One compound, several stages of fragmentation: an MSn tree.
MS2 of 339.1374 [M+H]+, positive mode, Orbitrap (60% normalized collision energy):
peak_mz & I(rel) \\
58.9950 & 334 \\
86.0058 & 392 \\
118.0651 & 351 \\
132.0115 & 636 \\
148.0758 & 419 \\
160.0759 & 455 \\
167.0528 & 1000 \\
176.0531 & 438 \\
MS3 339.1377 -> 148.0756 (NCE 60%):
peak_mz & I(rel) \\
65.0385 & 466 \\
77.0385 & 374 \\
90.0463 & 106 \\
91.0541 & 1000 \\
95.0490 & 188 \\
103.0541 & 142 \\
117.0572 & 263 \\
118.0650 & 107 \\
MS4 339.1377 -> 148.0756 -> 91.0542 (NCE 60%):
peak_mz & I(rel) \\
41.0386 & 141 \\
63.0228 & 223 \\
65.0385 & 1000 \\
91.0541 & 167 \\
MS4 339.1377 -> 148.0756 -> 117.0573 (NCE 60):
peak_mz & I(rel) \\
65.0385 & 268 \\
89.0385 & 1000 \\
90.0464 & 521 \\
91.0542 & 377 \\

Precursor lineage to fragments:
C16H23N2O4S+ -(C7H13NO3S)-> C9H10NO+ -(C2H3NO)-> C7H7+
C16H23N2O4S+ -(C7H13NO3S)-> C9H10NO+ -(CH3O)-> C8H7N+
Formula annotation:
C16H22N2O4S
SMILES:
COc1ccc(C2NC(C(=O)O)CS2)cc1CN1CCOCC1
